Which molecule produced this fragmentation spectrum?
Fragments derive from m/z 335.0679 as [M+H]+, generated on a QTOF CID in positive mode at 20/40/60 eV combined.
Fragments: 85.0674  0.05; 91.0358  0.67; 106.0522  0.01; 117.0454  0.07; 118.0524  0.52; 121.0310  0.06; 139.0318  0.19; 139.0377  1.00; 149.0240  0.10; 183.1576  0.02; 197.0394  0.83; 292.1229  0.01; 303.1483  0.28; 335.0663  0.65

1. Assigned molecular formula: C13H13F3N2O3S
2. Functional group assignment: benzene ring, trifluoromethyl
3. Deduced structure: C(C)(Cc1nc(-c2ccc(S(C)(=O)=O)cc2)no1)C(F)(F)F
